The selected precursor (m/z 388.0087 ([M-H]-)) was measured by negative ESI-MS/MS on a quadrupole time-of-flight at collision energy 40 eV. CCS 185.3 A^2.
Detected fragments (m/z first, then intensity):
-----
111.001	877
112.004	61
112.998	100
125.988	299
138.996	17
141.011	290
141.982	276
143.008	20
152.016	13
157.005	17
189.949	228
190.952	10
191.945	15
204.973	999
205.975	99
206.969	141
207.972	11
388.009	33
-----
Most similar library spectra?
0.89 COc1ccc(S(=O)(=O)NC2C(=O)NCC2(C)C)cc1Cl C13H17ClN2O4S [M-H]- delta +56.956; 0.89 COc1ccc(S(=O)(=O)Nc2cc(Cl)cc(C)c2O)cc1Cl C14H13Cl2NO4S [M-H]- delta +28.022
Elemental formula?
C15H16ClNO5S2
Top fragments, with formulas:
204.973 C7H6ClO3S-; 141.011 C7H6ClO-; 111.001 C6H4Cl-
What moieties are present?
ester, methoxy, sulfonamide, benzene ring, thiophene, aryl chloride
2D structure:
S(=O)(=O)(Nc1sc(C)c(C)c1C(=O)OC)c1ccc(OC)c(Cl)c1
